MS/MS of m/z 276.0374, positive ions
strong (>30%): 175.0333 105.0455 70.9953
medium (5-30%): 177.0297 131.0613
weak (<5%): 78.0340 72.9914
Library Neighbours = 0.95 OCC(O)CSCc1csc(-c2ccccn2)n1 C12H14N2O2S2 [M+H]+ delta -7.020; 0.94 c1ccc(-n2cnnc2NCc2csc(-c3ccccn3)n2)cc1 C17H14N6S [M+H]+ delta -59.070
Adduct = [M+H]+
Candidate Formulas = C11H9N5S2 (+0.7 ppm), C7H14FNO5S2 (+1.4 ppm), C6H9F3N3O4P (+6.7 ppm); 40 CHNOPSFCl formulas within 10 ppm
Formula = C11H9N5S2
Fragments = 175.0333 C9H7N2S+
Rdbe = 10
Smiles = c1ccc(-c2nc(CNc3nncs3)cs2)nc1
Instrument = Bruker timsTOF Pro 2
Collision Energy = 40 eV
Ccs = 155.6
